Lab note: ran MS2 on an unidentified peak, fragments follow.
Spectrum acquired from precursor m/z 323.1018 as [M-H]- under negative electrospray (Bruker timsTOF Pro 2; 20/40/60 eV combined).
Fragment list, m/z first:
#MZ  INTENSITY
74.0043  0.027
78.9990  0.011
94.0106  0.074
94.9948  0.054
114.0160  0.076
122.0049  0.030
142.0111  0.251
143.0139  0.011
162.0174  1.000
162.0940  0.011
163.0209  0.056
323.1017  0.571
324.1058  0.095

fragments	162.0174 C6H3F3NO-; 142.0111 C6H2F2NO-; 114.0160 C5H2F2N-
formula	C16H15F3N2O2
rdbe	9
groups	amide, benzene ring, pyridine, trifluoromethyl
smiles	CCc1ccccc1CNC(=O)c1ccc(C(F)(F)F)c(=O)[nH]1
name	N-[(2-ethylphenyl)methyl]-6-oxo-5-(trifluoromethyl)-1,6-dihydropyridine-2-carboxamide
